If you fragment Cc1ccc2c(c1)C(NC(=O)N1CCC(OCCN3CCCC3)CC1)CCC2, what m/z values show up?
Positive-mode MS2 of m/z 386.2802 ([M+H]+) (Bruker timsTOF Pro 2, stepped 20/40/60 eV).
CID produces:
{[84.0808]=15 <C5H10N+>;[98.0966]=29 <C6H12N+>;[116.1074]=16 <C6H14NO+>;[145.1018]=100 <C11H13+>;[199.1810]=19 <C11H23N2O+>;[225.1602]=12 <C12H21N2O2+>;[242.1871]=47 <C12H24N3O2+>;[386.2808]=94 <C23H36N3O2+>}
Collision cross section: 189.4
